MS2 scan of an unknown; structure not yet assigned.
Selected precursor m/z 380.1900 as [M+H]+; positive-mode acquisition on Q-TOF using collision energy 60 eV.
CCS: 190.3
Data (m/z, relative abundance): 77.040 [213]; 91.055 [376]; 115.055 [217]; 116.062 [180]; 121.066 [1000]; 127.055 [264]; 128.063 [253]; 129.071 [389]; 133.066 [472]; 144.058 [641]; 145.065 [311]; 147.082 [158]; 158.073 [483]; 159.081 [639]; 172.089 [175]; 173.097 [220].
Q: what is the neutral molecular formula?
C20H29NO4S
Molecular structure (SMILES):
COc1ccc(C2(C(=O)NC(C)CCS(C)(=O)=O)CC3(CCC3)C2)cc1
